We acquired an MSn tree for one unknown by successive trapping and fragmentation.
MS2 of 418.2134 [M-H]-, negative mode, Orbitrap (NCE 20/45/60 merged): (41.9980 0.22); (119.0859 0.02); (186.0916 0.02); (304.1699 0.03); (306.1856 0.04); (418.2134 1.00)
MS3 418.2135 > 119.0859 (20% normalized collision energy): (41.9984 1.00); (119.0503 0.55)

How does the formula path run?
C25H28N3O3- -(C16H17N3O3)-> C9H11-
formula	C25H29N3O3
smiles	Cc1ccc(CC2CCN(C(=O)c3ccc(C4(C)NC(=O)NC4=O)cc3)CC2)cc1C
